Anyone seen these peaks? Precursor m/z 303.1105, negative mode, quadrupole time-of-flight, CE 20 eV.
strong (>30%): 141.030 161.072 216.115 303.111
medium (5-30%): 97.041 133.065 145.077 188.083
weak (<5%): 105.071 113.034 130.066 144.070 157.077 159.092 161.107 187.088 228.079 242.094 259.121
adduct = [M-H]-
formula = C14H16N4O4
name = 2-{2-[2-(2,5-dimethylphenyl)-5-oxo-2,5-dihydro-1H-1,2,4-triazol-1-yl]acetamido}acetic acid
smiles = O=C(O)CNC(=O)Cn1c(=O)ncn1-c1cc(C)ccc1C
